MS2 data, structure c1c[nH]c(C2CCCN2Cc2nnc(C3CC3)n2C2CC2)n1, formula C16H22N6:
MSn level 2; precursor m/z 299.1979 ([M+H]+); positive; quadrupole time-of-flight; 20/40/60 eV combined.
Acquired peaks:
69.0449 19
81.0447 4
82.0654 18
93.0449 5
94.0654 5
106.0527 13
108.0682 8
119.0607 18
121.0761 90
134.0718 5
150.1030 100
162.1031 61
231.1610 68
299.1986 71
